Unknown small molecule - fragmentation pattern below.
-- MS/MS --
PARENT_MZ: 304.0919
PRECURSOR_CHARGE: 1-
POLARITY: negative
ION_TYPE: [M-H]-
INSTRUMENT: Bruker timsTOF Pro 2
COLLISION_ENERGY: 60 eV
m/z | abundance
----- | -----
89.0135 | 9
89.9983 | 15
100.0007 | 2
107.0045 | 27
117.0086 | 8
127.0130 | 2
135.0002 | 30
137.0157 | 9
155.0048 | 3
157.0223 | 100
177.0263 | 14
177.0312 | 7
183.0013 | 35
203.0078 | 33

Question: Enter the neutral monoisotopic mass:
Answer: 305.0987
Question: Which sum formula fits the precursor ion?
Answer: C12H13F3N3O3-
Question: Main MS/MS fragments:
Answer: 203.0078 C7H2F3N2O2-, 183.0013 C7HF2N2O2-, 157.0223 C6H3F2N2O-
Question: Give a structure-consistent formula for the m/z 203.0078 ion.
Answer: C7H2F3N2O2-
Question: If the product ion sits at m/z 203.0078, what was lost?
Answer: C5H11NO
Question: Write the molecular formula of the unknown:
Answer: C12H14F3N3O3
Question: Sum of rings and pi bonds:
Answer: 6
Question: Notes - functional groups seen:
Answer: urea, pyridine, trifluoromethyl
Question: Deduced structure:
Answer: O=C(Nc1cc(C(F)(F)F)c[nH]c1=O)NC1CCOCC1
Question: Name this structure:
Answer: 1-(oxan-4-yl)-3-[2-oxo-5-(trifluoromethyl)-1,2-dihydropyridin-3-yl]urea
